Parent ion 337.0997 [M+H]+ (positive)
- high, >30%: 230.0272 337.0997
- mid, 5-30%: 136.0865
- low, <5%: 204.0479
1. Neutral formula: C19H16N2O2S
2. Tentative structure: N(C(=O)c1cccc(NC(=O)c2cccs2)c1)c1cccc(C)c1
3. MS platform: Orbitrap ID-X
4. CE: 20% (normalized)
